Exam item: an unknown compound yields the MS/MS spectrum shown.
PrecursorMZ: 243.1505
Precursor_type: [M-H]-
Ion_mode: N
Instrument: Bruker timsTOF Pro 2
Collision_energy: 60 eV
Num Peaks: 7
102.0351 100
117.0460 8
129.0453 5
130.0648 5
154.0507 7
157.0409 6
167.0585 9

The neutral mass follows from [M-H]- as 243.1505 + 1.0073 = 244.1578 Da.
Formula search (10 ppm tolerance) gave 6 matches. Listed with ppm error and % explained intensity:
C15H20N2O +0.9 ppm, 89%
C12H21FN2O2 -3.8 ppm, 9%
C13H25O2P -5.9 ppm, 9%
C14H25ClO -6.6 ppm, 9%
Discriminating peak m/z 129.0453: C15H20N2O explains as C8H5N2-; C13H25O2P has no candidate.
Result: C15H20N2O explains the most MS/MS signal at +0.9 ppm, RDBE 7.
How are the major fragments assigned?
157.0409 C9H5N2O-, loss of C6H14
130.0648 C9H8N-, loss of C6H11NO
129.0453 C8H5N2-, loss of C7H14O
Which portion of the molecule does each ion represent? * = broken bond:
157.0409 *C(=O)Nc1c(*)[nH]c2ccccc12
130.0648 *c1c(C)[nH]c2ccccc12
129.0453 *Nc1c(*)[nH]c2ccccc12
Confirmed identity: 4-methyl-N-(2-methyl-1H-indol-3-yl)pentanamide, C15H20N2O, Cc1[nH]c2ccccc2c1NC(=O)CCC(C)C
